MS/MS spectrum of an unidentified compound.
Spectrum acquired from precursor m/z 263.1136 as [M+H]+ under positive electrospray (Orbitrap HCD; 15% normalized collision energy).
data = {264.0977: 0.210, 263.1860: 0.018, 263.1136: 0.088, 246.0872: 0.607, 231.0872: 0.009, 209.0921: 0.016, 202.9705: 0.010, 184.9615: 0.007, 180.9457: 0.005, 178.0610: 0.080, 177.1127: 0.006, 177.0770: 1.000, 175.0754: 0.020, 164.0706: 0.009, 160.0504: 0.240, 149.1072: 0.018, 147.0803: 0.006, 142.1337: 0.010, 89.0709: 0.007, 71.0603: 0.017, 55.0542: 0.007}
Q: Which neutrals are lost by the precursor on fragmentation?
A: H3N (ammonia) to 246.0872
Q: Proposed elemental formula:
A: C12H14N4O3
Q: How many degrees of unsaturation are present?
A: 8
Q: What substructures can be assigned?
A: amide; methoxy; benzene ring; pyrazole
Q: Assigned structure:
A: COCCC(=O)Nc1ccc2[nH]nc(C(N)=O)c2c1
